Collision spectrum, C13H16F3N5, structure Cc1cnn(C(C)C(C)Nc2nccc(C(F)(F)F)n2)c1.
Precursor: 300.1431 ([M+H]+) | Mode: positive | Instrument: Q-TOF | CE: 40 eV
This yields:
Large (30-100%): m/z 144.038 [C5H4F2N3+] 164.044 [C5H5F3N3+] 176.044 [C6H5F3N3+] 218.091 [C9H11F3N3+]
Medium (5-30%): m/z 117.026 177.064 201.064 [C9H8F3N2+]
Small (0-5%): m/z 83.061 [C4H7N2+]
